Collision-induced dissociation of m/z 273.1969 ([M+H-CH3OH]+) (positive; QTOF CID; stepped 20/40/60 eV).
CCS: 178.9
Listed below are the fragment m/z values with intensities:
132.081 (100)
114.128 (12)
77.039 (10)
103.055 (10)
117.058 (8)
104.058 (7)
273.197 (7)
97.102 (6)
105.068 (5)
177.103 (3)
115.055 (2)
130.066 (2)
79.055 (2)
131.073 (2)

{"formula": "C18H28N2O2", "smiles": "CC1CCCCC1NC(=O)CNc1cccc(C(C)OC)c1"}
